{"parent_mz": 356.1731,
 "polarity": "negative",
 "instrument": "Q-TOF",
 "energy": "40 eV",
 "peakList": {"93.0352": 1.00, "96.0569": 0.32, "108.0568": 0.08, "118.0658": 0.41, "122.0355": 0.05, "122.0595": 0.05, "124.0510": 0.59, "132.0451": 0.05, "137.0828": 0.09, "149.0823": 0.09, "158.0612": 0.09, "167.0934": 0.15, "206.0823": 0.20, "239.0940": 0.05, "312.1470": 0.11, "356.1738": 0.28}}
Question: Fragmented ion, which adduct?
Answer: [M-H]-
Question: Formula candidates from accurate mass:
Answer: C18H23N5O3 (+0.8 ppm), C18H26ClF2N3 (+5.7 ppm), C18H23F4N3 (-6.8 ppm); 45 CHNOPSFCl formulas within 10 ppm
Question: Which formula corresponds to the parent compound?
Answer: C18H23N5O3
Question: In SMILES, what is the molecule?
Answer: Cc1n[nH]c(C2CN(C(=O)c3ccccc3N3CCOCC3)CCO2)n1
